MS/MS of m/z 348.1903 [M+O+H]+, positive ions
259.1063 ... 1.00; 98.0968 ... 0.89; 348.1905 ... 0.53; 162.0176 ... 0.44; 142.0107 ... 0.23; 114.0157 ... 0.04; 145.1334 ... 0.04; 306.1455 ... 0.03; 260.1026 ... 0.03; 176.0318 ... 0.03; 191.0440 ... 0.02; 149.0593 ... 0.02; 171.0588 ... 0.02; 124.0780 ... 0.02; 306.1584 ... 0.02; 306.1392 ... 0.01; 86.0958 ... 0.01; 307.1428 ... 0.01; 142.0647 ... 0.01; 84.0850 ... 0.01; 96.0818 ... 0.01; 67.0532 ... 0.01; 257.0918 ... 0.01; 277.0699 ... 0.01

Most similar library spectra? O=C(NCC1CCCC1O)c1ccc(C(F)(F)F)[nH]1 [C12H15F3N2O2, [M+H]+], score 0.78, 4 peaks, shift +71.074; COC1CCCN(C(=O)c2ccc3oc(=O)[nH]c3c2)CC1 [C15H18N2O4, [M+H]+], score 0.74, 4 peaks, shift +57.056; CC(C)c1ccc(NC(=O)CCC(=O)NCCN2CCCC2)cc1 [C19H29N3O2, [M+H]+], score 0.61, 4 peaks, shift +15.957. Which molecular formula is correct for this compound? C16H24F3N3O. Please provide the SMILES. CC(C)N(C)CC1CCN(C(=O)c2c[nH]c(C(F)(F)F)c2)CC1. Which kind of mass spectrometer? Bruker timsTOF Pro 2. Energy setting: 20/40/60 eV combined. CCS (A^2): 178.3.
